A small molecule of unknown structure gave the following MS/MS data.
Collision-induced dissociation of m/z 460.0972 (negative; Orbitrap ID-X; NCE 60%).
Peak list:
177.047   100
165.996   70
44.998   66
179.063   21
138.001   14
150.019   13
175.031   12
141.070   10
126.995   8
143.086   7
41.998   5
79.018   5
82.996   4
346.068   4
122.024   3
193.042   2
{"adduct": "[M+HCOO]-", "neutral_mass": "415.1009", "fragments": "179.063 C11H12Cl-, 177.047 C11H10Cl-, 175.031 C11H8Cl-, 165.996 C7H4NO2S-, 150.019 C7H4NO3-, 143.086 C11H11-, 141.070 C11H9-, 138.001 C6H4NOS-", "diagnostic_ions": "41.998 = cyanate", "formula": "C22H22ClNO3S", "smiles": "O=C(NCC(O)(c1ccsc1)c1ccco1)C1(c2ccc(Cl)cc2)CCCC1"}
